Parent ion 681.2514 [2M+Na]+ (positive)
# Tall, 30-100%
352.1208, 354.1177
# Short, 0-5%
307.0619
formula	C15H21ClFN3O2
precursor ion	C30H42Cl2F2N6NaO4+
fragments	307.0619 C13H14ClFN2NaO2+
groups	amide, urea, benzene ring, aryl fluoride, aryl chloride
smiles	c1cc(C(C)(C)C(=O)NCCNC(=O)N(C)C)c(F)cc1Cl
instrument	Bruker timsTOF Pro 2
collision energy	stepped 20/40/60 eV
ccs	249.8
